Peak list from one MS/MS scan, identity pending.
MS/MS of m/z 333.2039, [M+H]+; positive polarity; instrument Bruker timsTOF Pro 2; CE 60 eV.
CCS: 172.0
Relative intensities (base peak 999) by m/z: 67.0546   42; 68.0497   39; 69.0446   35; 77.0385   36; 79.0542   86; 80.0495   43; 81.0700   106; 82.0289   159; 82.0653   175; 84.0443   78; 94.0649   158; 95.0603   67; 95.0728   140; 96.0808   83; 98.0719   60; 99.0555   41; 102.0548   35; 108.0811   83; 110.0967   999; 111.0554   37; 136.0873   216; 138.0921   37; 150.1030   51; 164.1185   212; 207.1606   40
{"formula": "C16H24N6O2", "smiles": "Cc1cc(NC(=O)CN2CCCC(Cn3nc(C)nc3C)C2)on1"}
